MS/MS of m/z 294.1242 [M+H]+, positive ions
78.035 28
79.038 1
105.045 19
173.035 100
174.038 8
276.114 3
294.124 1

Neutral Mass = 293.1164
Formula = C17H15N3O2
Fragments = 173.035 C9H5N2O2+
Rdbe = 12
Smiles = Cc1ccc(C)c(NC(=O)c2cnc3ccccn3c2=O)c1
Instrument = Bruker timsTOF Pro 2
Collision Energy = stepped 20/40/60 eV
Ccs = 166.7
